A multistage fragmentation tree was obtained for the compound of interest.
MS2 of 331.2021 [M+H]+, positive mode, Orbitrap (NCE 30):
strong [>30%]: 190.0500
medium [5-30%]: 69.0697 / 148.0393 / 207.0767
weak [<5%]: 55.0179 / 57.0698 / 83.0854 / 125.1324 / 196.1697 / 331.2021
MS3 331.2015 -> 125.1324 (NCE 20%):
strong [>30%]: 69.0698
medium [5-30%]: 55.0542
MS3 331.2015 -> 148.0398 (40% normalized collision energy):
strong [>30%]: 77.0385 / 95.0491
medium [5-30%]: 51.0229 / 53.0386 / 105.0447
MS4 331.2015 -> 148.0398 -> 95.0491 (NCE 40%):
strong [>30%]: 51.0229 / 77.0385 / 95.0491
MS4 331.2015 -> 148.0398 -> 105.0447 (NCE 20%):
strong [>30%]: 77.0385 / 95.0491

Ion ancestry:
C19H27N2O3+ -(C10H10N2O3)-> C9H17+
C19H27N2O3+ -(C11H21NO)-> C8H6NO2+
From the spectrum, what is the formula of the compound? C19H26N2O3. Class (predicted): Benzoxazoles / Benzoxazolones. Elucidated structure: CC1CC(NC(=O)CCn2c(=O)oc3ccccc32)CC(C)(C)C1.
